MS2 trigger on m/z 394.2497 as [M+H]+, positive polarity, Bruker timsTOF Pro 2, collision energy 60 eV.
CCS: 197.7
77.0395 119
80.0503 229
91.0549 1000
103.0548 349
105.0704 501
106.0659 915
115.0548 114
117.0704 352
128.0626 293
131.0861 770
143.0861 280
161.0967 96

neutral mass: 393.2416
candidate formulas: C19H34F3N3S (-0.3 ppm), C24H31N3O2 (+2.0 ppm), C16H32F5N3O2 (+2.4 ppm), C18H33F2N3O4 (-3.8 ppm), C19H31F4N3O (+5.3 ppm); 36 CHNOPSFCl formulas within 10 ppm
formula: C24H31N3O2
fragments: 131.0861 C10H11+; 117.0704 C9H9+; 106.0659 C7H8N+; 105.0704 C8H9+; 91.0549 C7H7+
smiles: CC(c1ccncc1)N1CCC(NC(=O)C2(c3ccccc3)CCOCC2)CC1
